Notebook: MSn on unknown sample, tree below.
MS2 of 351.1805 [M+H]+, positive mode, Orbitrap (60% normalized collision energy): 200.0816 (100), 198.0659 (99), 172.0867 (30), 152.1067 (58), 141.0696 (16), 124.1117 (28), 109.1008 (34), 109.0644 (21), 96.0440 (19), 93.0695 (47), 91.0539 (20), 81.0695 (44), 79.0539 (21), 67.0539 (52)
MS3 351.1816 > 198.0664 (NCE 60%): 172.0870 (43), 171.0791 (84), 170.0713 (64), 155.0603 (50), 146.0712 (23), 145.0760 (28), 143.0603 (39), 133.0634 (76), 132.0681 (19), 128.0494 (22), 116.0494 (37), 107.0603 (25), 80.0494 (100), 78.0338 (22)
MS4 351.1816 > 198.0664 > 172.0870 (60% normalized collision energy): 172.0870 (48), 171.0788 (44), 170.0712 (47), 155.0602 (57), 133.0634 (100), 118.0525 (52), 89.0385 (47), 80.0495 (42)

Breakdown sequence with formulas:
C20H23N4O2+ -(C9H15NO)-> C11H8N3O+
FORMULA: C20H22N4O2
SMILES: O=C(CC1CC2CCC(C1)N2)Nc1ccc2nc(-c3ccco3)[nH]c2c1
